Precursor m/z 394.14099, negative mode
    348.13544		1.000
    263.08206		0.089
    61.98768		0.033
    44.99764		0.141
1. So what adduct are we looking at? [M+HCOO]-
2. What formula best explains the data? C20H19N3O3
3. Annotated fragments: 348.13544 C20H18N3O3-; 263.08206 C16H11N2O2-; 44.99764 CHO2-
4. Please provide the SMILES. CNC(=O)C1Cc2c([nH]c3ccccc23)C(c2ccc3c(c2)OCO3)N1
5. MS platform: Orbitrap ID-X
6. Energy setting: NCE 20%
